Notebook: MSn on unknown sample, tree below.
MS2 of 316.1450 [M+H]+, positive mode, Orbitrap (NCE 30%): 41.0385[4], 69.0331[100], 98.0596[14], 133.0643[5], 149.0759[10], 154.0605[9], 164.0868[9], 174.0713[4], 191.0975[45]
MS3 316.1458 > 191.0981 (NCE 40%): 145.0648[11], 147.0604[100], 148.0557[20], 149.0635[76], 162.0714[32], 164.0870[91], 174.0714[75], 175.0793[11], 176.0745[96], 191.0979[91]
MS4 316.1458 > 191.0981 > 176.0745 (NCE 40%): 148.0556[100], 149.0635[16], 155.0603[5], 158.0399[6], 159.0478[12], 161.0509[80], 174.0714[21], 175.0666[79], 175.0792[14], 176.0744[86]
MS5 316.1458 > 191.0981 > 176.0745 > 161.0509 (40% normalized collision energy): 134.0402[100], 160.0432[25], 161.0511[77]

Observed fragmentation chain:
C17H19FN3O2+ -(C6H7NO2)-> C11H12FN2+ -(CH3)-> C10H9FN2+ -(CH3)-> C9H6FN2+
Which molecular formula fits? C17H18FN3O2. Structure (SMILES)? N(Cc1nc(C2(c3cc(F)ccc3C)CC2)no1)C(=O)C1CC1.
